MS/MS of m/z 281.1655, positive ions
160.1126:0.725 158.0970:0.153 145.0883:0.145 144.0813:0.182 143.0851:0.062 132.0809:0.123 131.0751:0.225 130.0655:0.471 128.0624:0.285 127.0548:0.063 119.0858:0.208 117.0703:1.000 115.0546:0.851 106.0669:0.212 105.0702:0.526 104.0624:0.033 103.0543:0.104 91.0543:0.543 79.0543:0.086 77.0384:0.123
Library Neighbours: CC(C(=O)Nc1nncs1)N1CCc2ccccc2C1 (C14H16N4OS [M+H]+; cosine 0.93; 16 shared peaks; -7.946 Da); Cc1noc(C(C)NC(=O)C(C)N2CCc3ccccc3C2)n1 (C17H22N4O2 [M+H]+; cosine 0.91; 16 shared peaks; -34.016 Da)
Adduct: [M+H]+
Formula: C18H20N2O
Name: N-phenyl-2-(1,2,3,4-tetrahydroisoquinolin-2-yl)propanamide
Smiles: C1Cc2ccccc2CN1C(C)C(=O)Nc1ccccc1
Instrument: Bruker timsTOF Pro 2
Collision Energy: 60 eV
Ccs: 169.8
